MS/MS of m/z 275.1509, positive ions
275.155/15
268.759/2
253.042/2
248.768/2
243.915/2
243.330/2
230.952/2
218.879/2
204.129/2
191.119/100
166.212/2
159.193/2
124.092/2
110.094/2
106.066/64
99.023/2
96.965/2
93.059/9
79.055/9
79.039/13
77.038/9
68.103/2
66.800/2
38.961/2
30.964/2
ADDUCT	[M+H]+
NEUTRAL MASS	274.1430
CANDIDATE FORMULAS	C6H20ClFN8O (+1.3 ppm), C14H18N4O2 (+2.4 ppm), C14H26OS2 (+4.1 ppm), C13H22O6 (+7.2 ppm); 13 CHNOPSFCl formulas within 10 ppm
FORMULA	C14H18N4O2
FRAGMENTS	191.119 C11H15N2O+, 106.066 C7H8N+, 93.059 C6H7N+, 77.038 C6H5+
SMILES	C1C(O)CC(c2nc(C)no2)N1Cc1cccnc1C
INSTRUMENT	Bruker timsTOF Pro 2
COLLISION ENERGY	20 eV
CCS	182.4
